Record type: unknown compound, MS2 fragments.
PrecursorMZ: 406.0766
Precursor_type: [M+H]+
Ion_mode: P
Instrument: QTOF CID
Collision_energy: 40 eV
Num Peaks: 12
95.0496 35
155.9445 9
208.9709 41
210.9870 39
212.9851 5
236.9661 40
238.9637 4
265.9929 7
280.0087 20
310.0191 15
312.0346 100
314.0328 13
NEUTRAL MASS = 405.0688
FRAGMENTS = 312.0346 C12H15BrN3O2+, 236.9661 C9H6BrN2O+, 208.9709 C8H6BrN2+
FORMULA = C18H20BrN3O3
RDBE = 10
NAME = 6-bromo-N-(2-methoxyethyl)-2-methyl-N-[(5-methylfuran-2-yl)methyl]imidazo[1,2-a]pyridine-3-carboxamide
SMILES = c12ccc(Br)cn1c(C(=O)N(CCOC)Cc1ccc(C)o1)c(C)n2
